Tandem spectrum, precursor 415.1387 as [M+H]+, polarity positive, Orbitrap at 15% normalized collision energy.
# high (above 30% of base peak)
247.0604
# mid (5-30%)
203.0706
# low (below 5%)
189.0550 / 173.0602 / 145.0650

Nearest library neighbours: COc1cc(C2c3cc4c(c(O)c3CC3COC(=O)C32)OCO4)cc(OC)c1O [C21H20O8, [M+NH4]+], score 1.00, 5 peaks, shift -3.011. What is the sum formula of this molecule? C22H22O8. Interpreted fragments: 247.0604 C13H11O5+, 203.0706 C12H11O3+. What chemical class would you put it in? Lignans, neolignans and related compounds / Lignan lactones. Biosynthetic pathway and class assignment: Shikimates and Phenylpropanoids; Lignans; Arylnaphthalene and aryltetralin lignans. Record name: beta-Peltatin. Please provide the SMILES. COc1cc(C2c3cc4c(c(O)c3CC3COC(=O)C32)OCO4)cc(OC)c1OC. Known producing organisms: Podophyllum peltatum, Sinopodophyllum hexandrum, Linum flavum, Linum capitatum and others.
